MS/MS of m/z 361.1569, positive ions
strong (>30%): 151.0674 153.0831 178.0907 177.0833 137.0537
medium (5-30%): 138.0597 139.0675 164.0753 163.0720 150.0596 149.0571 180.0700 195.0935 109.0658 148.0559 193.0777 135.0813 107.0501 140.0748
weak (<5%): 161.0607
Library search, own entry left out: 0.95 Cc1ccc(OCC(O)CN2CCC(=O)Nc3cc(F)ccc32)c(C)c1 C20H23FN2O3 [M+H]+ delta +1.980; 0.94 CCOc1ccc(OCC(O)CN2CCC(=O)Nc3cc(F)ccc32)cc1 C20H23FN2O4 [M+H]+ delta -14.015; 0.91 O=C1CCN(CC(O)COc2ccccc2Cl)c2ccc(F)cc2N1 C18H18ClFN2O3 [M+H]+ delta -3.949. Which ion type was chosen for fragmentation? [M+H]+. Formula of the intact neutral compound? C19H21FN2O4. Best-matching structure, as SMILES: COc1ccc(OCC(O)CN2CCC(=O)Nc3cc(F)ccc32)cc1. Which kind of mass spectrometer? Bruker timsTOF Pro 2. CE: 40 eV. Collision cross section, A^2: 183.8.
